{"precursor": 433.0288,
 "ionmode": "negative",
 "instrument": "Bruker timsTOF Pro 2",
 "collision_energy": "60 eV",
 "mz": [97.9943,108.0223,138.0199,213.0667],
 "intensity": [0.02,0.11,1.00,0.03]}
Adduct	[M-H]-
Formula	C17H14N4O6S2
Smiles	O=C(COc1ccc([N+](=O)[O-])cc1)Nc1ccc(S(=O)(=O)Nc2nccs2)cc1
Name	2-(4-nitrophenoxy)-N-{4-[(1,3-thiazol-2-yl)sulfamoyl]phenyl}acetamide
